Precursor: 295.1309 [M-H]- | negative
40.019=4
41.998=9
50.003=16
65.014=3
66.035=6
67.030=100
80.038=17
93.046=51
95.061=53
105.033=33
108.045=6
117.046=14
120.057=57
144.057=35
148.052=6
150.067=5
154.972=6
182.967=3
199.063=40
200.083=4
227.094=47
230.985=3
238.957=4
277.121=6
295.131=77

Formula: C15H16N6O
Precursor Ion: C15H15N6O-
Groups: amide; pyridine; imidazole; pyrazole
Smiles: C(=O)(NCc1cccnc1-n1ccnc1)c1cc(CC)[nH]n1
Instrument: Orbitrap ID-X, MSn scans merged into one pseudo-MS2
Collision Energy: NCE 20/30/40/60 merged
